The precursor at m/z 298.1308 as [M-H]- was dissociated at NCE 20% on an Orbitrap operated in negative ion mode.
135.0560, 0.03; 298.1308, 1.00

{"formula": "C15H17N5O2", "smiles": "Cn1nnc2c1CC(C(=O)Nc1ccc(C(N)=O)cc1)CC2"}
